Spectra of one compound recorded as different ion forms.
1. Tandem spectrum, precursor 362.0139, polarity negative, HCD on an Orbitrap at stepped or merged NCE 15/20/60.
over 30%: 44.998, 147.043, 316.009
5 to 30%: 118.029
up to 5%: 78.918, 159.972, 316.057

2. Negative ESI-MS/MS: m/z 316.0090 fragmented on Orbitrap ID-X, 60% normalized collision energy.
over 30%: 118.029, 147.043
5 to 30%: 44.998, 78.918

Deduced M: 317.0157 from 362.0139 as [M+HCOO]-; 317.0163 from 316.0090 as [M-H]-.
1. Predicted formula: C14H12BrN3O
2. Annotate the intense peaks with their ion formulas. from the [M+HCOO]- precursor, 147.043 C7H5N3O-, 118.029 C7H4NO-
3. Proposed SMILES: Brc1ccc(CNc2cc(-c3ccco3)[nH]n2)cc1
